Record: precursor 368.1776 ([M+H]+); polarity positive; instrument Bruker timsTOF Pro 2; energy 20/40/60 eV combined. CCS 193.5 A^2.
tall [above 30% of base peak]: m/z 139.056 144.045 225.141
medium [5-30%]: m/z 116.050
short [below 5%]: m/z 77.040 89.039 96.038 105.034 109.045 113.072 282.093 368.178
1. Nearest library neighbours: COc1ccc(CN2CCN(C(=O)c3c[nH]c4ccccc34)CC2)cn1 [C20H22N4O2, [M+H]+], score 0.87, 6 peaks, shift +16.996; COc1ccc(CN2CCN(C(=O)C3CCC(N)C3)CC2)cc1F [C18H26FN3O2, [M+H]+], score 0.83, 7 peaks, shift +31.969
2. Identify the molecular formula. C21H22FN3O2
3. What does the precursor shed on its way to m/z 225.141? C9H5NO
4. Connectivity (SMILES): O=C(c1c[nH]c2ccccc12)N1CCN(Cc2ccc(OC)c(F)c2)CC1
